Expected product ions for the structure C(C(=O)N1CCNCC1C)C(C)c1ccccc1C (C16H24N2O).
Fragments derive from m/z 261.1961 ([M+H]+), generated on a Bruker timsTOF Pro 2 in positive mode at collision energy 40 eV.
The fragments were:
119.086 999
101.108 548
91.054 146
84.081 117
117.070 106
105.070 67
104.062 30
103.054 27
99.092 21
77.039 20
CCS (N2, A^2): 158.8
